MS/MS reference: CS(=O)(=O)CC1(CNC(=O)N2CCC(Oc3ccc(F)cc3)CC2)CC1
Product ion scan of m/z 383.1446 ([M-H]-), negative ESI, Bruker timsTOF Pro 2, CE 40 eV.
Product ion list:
63.9622/8 = O2S-
78.9870/32 = CH3O2S-
111.0258/100 = C6H4FO-
Ion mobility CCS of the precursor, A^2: 197.1
